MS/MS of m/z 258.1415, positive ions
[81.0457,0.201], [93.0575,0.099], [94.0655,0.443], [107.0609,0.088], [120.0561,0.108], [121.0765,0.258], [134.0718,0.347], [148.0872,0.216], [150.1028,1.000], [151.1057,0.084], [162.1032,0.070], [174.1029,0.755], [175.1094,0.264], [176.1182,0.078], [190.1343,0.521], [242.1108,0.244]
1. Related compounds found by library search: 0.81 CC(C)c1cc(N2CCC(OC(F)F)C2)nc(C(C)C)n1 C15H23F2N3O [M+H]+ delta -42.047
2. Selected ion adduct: [M+H]+
3. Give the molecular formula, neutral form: C12H17F2N3O
4. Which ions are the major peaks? 190.1343 C11H16N3+, 174.1029 C10H12N3+, 150.1028 C8H12N3+, 134.0718 C7H8N3+, 121.0765 C7H9N2+
5. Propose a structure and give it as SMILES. CC(C)c1nccc(N2CCC(OC(F)F)C2)n1
6. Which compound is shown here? 4-[(3S)-3-(difluoromethoxy)pyrrolidin-1-yl]-2-(propan-2-yl)pyrimidine
7. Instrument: Bruker timsTOF Pro 2
8. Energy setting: 60 eV
9. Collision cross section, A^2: 157.9
